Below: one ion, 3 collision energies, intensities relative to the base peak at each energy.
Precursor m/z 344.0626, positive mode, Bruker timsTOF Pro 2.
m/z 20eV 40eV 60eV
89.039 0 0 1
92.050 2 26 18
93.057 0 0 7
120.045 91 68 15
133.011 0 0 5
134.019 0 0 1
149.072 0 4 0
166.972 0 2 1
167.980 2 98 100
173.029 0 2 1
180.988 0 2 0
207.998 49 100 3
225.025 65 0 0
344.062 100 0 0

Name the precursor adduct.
[M+H]+
Provide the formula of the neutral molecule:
C17H14ClN3OS
Molecular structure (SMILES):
O=C(Cc1cccnc1)NCc1nc(-c2ccc(Cl)cc2)cs1
